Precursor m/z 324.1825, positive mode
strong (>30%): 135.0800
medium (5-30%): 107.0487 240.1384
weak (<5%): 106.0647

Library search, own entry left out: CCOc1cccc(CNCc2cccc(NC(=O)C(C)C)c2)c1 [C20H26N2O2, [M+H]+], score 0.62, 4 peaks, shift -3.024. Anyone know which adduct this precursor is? [M+H]+. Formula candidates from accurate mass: C15H30FNOS2 (-0.2 ppm), C18H21N5O (+1.9 ppm), C16H26N3O2P (-3.2 ppm), C14H29NO5S (-4.4 ppm); 11 CHNOPSFCl formulas within 5 ppm. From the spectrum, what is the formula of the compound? C18H21N5O. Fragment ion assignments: 240.1384 C16H18NO+; 135.0800 C9H11O+; 107.0487 C7H7O+; 106.0647 C7H8N+. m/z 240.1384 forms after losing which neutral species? C2H4N4. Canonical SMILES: CCOc1ccc(CNc2ccc(CNc3ncn[nH]3)cc2)cc1. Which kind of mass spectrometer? Orbitrap ID-X. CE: 30% (normalized).
